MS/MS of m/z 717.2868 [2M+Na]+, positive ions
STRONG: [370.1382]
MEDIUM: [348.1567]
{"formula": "C17H21N3O5", "instrument": "Bruker timsTOF Pro 2", "collision_energy": "40 eV", "ccs": "244.4"}
